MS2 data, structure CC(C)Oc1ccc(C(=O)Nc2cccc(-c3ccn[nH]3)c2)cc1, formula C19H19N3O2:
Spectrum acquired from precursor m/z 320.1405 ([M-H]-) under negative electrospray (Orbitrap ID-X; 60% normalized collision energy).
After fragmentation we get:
276.077  100% = C16H10N3O2-
248.071  23%
247.063  3%
206.084  4%
184.051  6% = C10H6N3O-
93.034  3% = C6H5O-
92.026  4%
41.998  4% = CNO-
